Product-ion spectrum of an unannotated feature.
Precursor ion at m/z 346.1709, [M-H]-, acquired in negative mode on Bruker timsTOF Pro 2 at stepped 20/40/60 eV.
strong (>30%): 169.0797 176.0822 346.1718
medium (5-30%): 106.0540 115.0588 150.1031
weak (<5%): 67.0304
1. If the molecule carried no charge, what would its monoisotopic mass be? 347.1780
2. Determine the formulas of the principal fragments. 176.0822 C9H10N3O-; 169.0797 C8H13N2S-; 150.1031 C8H12N3-; 106.0540 C6H6N2-; 67.0304 C3H3N2-
3. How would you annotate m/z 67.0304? C3H3N2-
4. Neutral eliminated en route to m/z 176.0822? C8H14N2S
5. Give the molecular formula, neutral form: C17H25N5OS
6. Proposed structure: CC(C)(C)c1nc(CNC(=O)N2CCCCC2c2cn[nH]c2)cs1
